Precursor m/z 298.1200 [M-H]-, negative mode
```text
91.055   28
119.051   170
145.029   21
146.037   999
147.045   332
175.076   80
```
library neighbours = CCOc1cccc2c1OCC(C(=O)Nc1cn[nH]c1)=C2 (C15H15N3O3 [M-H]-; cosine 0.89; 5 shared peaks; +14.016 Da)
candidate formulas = C16H17N3O3 (+1.0 ppm), C10H23Cl2N5O (-2.3 ppm), C12H21F3NO2P (+3.6 ppm), C8H22ClN7OS (-7.5 ppm), C14H16F3N3O (+9.1 ppm); 32 CHNOPSFCl formulas within 10 ppm
formula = C16H17N3O3
fragments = 175.076 C11H11O2-; 147.045 C9H7O2-; 146.037 C7H4N3O-; 119.051 C8H7O-
smiles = CCOc1cccc2c1OCC(C(=O)Nc1cnn(C)c1)=C2
instrument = Bruker timsTOF Pro 2
collision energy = 40 eV
ccs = 188.2
